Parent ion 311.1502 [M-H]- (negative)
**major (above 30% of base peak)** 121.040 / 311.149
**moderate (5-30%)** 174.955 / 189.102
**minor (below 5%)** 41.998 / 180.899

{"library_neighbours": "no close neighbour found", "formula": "C17H20N4O2", "precursor_ion": "C17H19N4O2-", "smiles": "CCN(CC)c1ccc(C=NNC(=O)c2ccncc2)c(O)c1", "instrument": "Orbitrap ID-X", "collision_energy": "20% (normalized)"}
